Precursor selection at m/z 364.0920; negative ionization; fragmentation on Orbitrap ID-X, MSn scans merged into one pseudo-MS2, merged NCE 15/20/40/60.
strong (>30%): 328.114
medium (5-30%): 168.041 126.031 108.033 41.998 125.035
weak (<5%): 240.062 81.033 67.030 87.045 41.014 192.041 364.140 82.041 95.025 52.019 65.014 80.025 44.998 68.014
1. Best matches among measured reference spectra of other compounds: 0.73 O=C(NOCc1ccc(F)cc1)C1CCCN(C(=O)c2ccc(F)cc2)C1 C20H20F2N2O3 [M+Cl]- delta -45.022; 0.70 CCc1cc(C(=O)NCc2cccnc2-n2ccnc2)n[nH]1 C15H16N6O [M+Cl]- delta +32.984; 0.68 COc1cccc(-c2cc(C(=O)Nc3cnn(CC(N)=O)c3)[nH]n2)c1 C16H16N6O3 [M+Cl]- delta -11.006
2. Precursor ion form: [M+Cl]-
3. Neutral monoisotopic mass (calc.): 329.1223
4. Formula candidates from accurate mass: C13H25ClFNO3S (-0.5 ppm), C13H19N3O7 (+0.9 ppm), C14H15N7O3 (-3.2 ppm), C14H20F5NS (-3.2 ppm); 25 CHNOPSFCl formulas within 5 ppm
5. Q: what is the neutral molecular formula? C13H19N3O7
6. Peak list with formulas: 328.114 C13H18N3O7-, 168.041 C6H6N3O3-, 126.031 C4H4N3O2-
7. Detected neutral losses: ClH (hydrogen chloride) to 328.114
8. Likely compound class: Pyrimidine nucleosides
9. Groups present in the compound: ester, alcohol, pyrimidine
10. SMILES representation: CC(C)C(=O)OCC1OC(n2ccc(NO)nc2=O)C(O)C1O
